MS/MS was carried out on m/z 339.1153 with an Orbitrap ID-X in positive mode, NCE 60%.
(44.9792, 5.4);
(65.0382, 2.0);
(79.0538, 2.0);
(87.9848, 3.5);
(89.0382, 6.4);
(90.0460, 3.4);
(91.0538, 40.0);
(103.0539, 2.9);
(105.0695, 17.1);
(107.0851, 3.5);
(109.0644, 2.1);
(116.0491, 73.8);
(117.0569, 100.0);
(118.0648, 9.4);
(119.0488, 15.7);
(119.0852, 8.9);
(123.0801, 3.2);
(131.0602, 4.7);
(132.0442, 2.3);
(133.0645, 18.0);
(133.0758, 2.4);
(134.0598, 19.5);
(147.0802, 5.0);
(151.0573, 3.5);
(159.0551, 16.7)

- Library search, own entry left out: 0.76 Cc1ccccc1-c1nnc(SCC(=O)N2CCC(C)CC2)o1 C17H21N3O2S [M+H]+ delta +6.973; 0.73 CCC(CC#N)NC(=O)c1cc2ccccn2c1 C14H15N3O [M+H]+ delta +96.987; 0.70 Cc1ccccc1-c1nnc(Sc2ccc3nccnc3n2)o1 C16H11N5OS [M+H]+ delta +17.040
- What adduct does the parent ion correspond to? [M+H]+
- Molecular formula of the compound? C19H18N2O2S
- Determine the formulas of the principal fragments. 159.0551 C9H7N2O+, 133.0645 C9H9O+, 119.0488 C8H7O+, 105.0695 C8H9+, 91.0538 C7H7+
- Report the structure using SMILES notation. Cc1ccc(C)c(C(=O)CSc2nnc(-c3ccccc3C)o2)c1
